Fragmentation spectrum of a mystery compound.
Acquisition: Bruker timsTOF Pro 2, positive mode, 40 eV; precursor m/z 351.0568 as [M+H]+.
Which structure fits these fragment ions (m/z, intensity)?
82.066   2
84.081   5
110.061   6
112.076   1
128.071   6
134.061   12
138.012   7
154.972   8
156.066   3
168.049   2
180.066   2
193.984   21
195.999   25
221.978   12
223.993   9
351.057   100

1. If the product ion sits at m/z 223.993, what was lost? C6H9NO2
2. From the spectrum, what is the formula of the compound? C16H15ClN2O3S
3. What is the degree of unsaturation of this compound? 10
4. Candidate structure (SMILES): O=C(O)C1CCN(C(=O)c2cnc(-c3ccccc3Cl)s2)CC1
